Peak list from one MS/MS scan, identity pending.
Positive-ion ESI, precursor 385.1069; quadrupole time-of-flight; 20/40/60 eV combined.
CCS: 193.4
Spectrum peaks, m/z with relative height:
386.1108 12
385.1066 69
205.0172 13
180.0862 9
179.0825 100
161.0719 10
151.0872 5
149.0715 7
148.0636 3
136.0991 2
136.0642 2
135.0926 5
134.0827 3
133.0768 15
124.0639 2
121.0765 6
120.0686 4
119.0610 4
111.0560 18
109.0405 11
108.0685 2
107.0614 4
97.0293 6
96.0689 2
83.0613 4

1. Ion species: [M+H]+
2. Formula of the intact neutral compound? C19H17ClN4O3
3. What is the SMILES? n1c(-c2cc3cc(Cl)cc(C)c3o2)noc1C1CCOC1c1nccn1C
